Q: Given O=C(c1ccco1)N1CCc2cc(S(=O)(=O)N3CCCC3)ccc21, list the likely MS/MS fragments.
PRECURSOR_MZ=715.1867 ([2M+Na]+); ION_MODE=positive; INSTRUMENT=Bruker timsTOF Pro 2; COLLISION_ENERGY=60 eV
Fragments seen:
212.0703 100 C13H10NO2+
173.0353 69
228.0696 29
95.0145 20
95.0118 9 C5H3O2+
